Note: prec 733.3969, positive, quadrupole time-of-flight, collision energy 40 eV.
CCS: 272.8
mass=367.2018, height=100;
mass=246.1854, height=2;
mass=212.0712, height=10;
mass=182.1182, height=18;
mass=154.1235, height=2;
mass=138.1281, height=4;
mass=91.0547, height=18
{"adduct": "[2M+H]+", "formula": "C22H26N2O3", "fragments": "367.2018 C22H27N2O3+; 212.0712 C13H10NO2+; 182.1182 C10H16NO2+; 138.1281 C9H16N+; 91.0547 C7H7+", "smiles": "O=C(c1ccc(OCc2ccccc2)nc1)N1CCC(C2CCCO2)CC1"}
